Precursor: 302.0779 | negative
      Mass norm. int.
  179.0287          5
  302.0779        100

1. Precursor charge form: [M-H]-
2. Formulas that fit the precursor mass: C14H13N3O5 (-1.1 ppm), C20H11F2N (-2.6 ppm), C15H14FN3OS (+3.3 ppm), C9H16F3N3O3S (-4.2 ppm); 21 CHNOPSFCl formulas within 5 ppm
3. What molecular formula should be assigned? C15H14FN3OS
4. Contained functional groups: aniline nitrogen; benzene ring; thiophene; pyrimidine; aryl fluoride
5. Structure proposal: Cc1sc2nc(CNc3ccc(F)cc3)[nH]c(=O)c2c1C
6. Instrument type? Orbitrap ID-X
7. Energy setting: NCE 20
